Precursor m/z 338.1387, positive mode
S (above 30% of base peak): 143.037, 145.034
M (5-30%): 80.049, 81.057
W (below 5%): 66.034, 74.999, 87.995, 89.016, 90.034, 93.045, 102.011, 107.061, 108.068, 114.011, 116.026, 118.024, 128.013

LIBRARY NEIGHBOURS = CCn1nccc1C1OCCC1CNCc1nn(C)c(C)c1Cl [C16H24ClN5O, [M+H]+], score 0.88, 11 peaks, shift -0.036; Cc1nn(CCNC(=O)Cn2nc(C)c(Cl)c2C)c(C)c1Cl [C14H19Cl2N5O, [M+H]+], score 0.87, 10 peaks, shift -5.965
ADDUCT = [M+H]+
FORMULA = C15H20ClN5O2
FRAGMENTS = 143.037 C6H8ClN2+, 81.057 C5H7N+, 80.049 C5H6N+
SMILES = C12COCC1(c1nnc(C)o1)CN(Cc1nn(C)c(C)c1Cl)C2
INSTRUMENT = Bruker timsTOF Pro 2
COLLISION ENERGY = 60 eV
CCS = 178.3
